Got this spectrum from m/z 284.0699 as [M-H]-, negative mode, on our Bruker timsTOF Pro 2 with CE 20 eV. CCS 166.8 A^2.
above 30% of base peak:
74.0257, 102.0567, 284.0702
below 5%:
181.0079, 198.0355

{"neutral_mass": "285.0768", "formula": "C13H16ClNO4", "groups": "carboxylic acid; amide; benzene ring; aryl chloride", "smiles": "CCOCC(=O)NC(CC(=O)O)c1ccccc1Cl"}
